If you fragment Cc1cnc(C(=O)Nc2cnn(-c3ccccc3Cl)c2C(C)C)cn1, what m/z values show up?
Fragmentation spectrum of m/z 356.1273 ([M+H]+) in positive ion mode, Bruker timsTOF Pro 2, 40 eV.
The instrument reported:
93.045 91 C5H5N2+
121.040 20 C6H5N2O+
138.011 100
180.058 41
219.069 17 C12H12ClN2+
244.064 38 C13H11ClN3+
262.075 25 C13H13ClN3O+
296.071 41 C15H11ClN5+
